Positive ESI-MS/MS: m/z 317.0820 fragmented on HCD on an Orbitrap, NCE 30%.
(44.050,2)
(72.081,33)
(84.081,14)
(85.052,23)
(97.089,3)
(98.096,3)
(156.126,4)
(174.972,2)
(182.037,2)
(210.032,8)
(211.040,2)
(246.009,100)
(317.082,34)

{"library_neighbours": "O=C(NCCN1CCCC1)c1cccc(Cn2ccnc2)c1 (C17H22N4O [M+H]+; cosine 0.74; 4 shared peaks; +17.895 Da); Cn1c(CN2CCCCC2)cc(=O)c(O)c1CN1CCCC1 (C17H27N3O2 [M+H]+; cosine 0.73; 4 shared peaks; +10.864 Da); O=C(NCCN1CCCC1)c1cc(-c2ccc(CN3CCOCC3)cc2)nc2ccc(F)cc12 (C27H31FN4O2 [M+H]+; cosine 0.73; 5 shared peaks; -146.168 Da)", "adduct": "[M+H]+", "candidate_formulas": "C9H14F6O5 (+0.6 ppm), C14H18Cl2N2O2 (+0.6 ppm), C9H15ClF2N4O4 (-0.8 ppm), C10H13FN6O3S (-2.1 ppm), C10H10F6N4O (-3.7 ppm); 39 CHNOPSFCl formulas within 5 ppm", "formula": "C14H18Cl2N2O2", "precursor_ion": "C14H19Cl2N2O2+", "fragments": "246.009 C10H10Cl2NO2+; 210.032 C10H9ClNO2+; 156.126 C8H16N2O+; 98.096 C6H12N+; 85.052 C4H7NO+; 84.081 C5H10N+; 72.081 C4H10N+", "neutral_losses": "C4H9N (pyrrolidine) to 246.009", "rdbe": "6", "groups": "amide; tertiary amine; benzene ring; pyrrolidine; aryl chloride", "smiles": "O(CC(=O)NCCN1CCCC1)c1ccc(Cl)cc1Cl"}
